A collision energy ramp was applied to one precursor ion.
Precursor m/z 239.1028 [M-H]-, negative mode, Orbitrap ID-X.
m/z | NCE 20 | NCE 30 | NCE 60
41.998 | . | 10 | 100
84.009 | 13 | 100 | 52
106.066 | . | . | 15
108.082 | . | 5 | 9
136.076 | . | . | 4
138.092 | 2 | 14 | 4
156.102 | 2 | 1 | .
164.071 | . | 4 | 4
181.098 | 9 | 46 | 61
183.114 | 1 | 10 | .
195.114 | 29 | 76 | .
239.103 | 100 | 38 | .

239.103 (C11H15N2O4-) rules the low-energy spectrum, and 41.998 (CNO-) rules the high-energy one.
{"formula": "C11H16N2O4", "smiles": "CN1C(=O)N(CC(=O)O)C(=O)C12CCCCC2"}
